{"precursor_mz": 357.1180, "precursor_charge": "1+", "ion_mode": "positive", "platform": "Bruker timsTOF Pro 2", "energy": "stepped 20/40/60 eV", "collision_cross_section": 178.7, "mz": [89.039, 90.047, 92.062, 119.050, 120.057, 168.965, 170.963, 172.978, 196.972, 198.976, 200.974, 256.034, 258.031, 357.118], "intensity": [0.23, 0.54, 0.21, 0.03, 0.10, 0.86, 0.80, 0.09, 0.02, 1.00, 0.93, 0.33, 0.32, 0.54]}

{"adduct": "[M+H]+", "formula": "C16H25BrN2O2", "precursor_ion": "C16H26BrN2O2+", "groups": "amide; methoxy; tertiary amine; benzene ring; aryl bromide", "smiles": "N(C)(Cc1cc(Br)ccc1OC)C(C)C(=O)NC(C)(C)C"}
